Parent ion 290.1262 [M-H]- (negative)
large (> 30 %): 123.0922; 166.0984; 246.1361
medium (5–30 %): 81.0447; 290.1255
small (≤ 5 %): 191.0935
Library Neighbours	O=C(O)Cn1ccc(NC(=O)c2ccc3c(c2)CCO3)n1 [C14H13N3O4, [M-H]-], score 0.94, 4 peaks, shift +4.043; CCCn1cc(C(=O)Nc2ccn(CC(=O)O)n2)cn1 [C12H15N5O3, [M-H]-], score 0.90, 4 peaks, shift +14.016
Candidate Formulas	C13H17N5O3 (+1.2 ppm), C11H19F2N5S (+1.9 ppm), C9H21F3N3O2P (+3.9 ppm); 17 CHNOPSFCl formulas within 10 ppm
Formula	C13H17N5O3
Precursor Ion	C13H16N5O3-
Groups	carboxylic acid, amide, pyrazole
Smiles	Cc1c(C(=O)Nc2ccn(CC(=O)O)n2)cnn1C(C)C
Instrument	Bruker timsTOF Pro 2
Collision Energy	20/40/60 eV combined
Ccs	234.9
